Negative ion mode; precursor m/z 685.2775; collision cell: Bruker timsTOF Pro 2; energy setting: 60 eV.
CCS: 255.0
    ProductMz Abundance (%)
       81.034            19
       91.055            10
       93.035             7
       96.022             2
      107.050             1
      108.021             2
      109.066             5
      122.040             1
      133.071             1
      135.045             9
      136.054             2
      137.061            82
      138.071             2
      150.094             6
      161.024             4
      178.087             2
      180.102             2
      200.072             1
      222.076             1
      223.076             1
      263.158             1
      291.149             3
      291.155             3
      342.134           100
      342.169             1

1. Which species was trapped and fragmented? [2M-H]-
2. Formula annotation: C19H21NO5
3. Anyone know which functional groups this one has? carboxylic acid; amide; benzene ring; morpholine; furan
4. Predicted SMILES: CCc1ccc(C2COCCN2C(=O)Cc2cccc(C(=O)O)c2)o1
